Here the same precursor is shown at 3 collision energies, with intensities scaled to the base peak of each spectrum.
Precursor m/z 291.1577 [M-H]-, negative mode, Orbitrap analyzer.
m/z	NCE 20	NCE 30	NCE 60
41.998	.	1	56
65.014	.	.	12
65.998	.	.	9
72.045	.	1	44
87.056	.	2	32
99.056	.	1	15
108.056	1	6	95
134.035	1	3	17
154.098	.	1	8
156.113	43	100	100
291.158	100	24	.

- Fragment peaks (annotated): 134.035 C6H4N3O-, 108.056 C5H6N3-, 99.056 C4H7N2O-, 87.056 C3H7N2O-, 72.045 C3H6NO-, 65.014 C3HN2-, 41.998 CNO-
- Candidate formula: C13H20N6O2
- SMILES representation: CNC(=O)CN1CCN(C(=O)Nc2ccnnc2C)CC1
